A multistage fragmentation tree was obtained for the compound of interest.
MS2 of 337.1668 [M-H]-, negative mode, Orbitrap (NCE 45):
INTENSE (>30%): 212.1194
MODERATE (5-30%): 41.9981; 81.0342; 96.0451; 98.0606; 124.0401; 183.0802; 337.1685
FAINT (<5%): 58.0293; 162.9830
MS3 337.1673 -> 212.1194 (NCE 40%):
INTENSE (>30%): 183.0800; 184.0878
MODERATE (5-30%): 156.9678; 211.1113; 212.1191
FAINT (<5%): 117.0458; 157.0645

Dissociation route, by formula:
C19H21N4O2- -(C6H7NO2)-> C13H14N3-
{"formula": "C19H22N4O2", "smiles": "O=C1CCCC(C(=O)Nc2ccc(-c3ncc4n3CCCC4)cc2)N1"}
